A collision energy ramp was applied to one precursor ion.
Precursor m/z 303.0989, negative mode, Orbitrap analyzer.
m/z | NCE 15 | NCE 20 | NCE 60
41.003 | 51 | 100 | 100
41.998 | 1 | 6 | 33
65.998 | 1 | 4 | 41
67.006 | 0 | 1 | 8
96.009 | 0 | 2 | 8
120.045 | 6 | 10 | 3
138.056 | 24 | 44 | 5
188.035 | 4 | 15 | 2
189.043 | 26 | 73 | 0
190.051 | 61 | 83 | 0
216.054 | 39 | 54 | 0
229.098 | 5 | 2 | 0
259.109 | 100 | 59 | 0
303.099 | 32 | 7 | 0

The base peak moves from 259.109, C14H15N2O3-, at the lowest energy to 41.003, C2HO-, at the highest.
1. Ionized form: [M-H]-
2. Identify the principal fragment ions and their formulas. 259.109 C14H15N2O3-, 216.054 C11H8N2O3-, 190.051 C10H8NO3-, 189.043 C10H7NO3-, 188.035 C10H6NO3-, 138.056 C7H8NO2-, 65.998 C3NO-, 41.998 CNO-
3. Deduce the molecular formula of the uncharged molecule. C15H16N2O5
4. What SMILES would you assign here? CC(C)c1cc(C(=O)N2CCc3occc3C2C(=O)O)on1
